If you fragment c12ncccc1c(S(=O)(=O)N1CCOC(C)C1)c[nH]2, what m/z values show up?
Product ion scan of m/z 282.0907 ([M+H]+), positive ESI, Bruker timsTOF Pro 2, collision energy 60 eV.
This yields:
<118.053, 100.0> = C7H6N2+,
<91.042, 38.4>,
<135.056, 10.7>,
<117.045, 7.3> = C7H5N2+,
<133.040, 5.2>,
<78.034, 5.1>,
<107.062, 2.6>,
<80.050, 2.0> = C5H6N+
CCS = 166.3
